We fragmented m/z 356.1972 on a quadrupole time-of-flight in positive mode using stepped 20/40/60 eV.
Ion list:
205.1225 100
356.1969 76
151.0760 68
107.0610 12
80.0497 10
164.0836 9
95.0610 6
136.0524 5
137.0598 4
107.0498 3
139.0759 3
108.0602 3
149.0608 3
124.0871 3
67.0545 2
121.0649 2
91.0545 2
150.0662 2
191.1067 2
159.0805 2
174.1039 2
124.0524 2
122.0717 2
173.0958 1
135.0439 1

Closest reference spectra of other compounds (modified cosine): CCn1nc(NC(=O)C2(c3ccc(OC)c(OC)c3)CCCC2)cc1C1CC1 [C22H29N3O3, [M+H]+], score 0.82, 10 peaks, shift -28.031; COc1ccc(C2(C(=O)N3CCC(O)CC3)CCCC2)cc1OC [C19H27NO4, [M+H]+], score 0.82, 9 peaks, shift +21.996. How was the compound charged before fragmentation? [M+H]+. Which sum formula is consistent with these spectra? C20H25N3O3. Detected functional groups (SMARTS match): amide; methoxy; benzene ring; pyrazole. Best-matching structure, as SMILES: C1CCCC1(C(=O)N1CCc2[nH]ncc2C1)c1ccc(OC)c(OC)c1. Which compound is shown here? 5-[1-(3,4-dimethoxyphenyl)cyclopentanecarbonyl]-1H,4H,5H,6H,7H-pyrazolo[4,3-c]pyridine.
